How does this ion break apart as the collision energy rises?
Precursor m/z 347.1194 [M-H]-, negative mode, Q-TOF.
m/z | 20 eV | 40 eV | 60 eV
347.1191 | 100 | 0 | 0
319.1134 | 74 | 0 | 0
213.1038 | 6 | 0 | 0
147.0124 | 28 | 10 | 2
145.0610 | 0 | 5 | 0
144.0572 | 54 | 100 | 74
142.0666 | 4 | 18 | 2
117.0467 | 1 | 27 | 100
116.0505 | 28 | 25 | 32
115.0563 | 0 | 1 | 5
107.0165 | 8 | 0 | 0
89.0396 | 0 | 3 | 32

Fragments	147.0124 C5H7O3S-, 144.0572 C8H6N3-
Formula	C16H20N4O3S
Smiles	CC(C)S(=O)(=O)CC(=O)N1CC(n2cc(-c3ccccc3)nn2)C1
